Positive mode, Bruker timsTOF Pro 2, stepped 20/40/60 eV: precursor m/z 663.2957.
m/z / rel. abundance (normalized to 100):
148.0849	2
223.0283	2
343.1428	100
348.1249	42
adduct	[2M+Na]+
formula	C17H21FN2O3
precursor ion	C34H42F2N4NaO6+
fragments	343.1428 C17H21FN2NaO3+
name	2-ethyl-2-{[2-(5-fluoro-1H-indol-3-yl)acetamido]methyl}butanoic acid
smiles	OC(=O)C(CC)(CC)CNC(=O)Cc1c[nH]c2ccc(F)cc12
